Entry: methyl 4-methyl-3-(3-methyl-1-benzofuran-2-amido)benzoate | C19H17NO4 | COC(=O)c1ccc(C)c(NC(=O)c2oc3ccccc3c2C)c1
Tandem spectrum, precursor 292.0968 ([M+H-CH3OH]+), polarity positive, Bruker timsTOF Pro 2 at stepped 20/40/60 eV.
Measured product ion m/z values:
77.039(142); 103.055(296); 115.055(40); 131.050(59);
145.065(35); 159.045(999); 249.080(191); 264.103(139);
292.097(906)
CCS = 169.6
